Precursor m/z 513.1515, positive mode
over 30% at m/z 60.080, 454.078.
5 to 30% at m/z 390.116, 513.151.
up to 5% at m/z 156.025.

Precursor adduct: [M+H]+. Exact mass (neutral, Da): 512.1442. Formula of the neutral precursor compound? C24H22F2N6O3S. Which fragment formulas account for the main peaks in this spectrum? 454.078 C21H14F2N5O3S+, 390.116 C21H14F2N5O+, 156.025 C7H4F2NO+, 60.080 C3H10N+. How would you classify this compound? Organooxygen compounds / Carbonyl compounds. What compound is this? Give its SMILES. CCN(C)S(=O)(=O)Nc1ccc(F)c(C(=O)c2c[nH]c3ncc(-c4cnc(C5CC5)nc4)cc23)c1F. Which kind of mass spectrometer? Orbitrap ID-X. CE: 20% (normalized).
